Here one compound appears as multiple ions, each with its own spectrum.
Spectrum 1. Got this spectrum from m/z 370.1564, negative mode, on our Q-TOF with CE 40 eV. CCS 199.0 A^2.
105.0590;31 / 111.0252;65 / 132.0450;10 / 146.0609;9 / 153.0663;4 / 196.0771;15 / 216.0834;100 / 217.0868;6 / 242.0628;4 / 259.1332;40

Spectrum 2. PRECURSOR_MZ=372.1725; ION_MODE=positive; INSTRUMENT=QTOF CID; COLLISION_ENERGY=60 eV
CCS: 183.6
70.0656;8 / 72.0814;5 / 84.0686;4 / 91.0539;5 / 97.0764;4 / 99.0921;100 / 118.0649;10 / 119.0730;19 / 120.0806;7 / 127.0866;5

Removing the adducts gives 371.1637 from 370.1564 as [M-H]-, 371.1652 from 372.1725 as [M+H]+.
{"formula": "C20H22FN3O3", "fragments": "from the [M-H]- precursor, 216.0834 C13H11FNO-, 196.0771 C13H10NO-, 146.0609 C9H8NO-, 132.0450 C8H6NO-, 111.0252 C6H4FO-", "smiles": "c1(COc2cccc(F)c2)cccc(NC(=O)CN2CCN(C)C(=O)C2)c1"}
